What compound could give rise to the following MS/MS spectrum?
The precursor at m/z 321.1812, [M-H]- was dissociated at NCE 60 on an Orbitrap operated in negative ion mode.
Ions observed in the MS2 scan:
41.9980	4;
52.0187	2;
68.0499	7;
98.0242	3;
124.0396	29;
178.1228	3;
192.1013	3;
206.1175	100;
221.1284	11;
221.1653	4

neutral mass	322.1893
precursor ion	C17H25N2O4-
fragments	221.1284 C12H17N2O2-; 206.1175 C12H16NO2-; 124.0396 C6H6NO2-; 68.0499 C4H6N-; 41.9980 CNO-
diagnostic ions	41.9980 = cyanate
formula	C17H26N2O4
rdbe	6
groups	carboxylic acid; lactam; piperazine; pyrrolidine
name	Perindoprilat Lactam A
smiles	CCCC(C(=O)O)N1C(=O)C2CC3CCCCC3N2C(=O)C1C
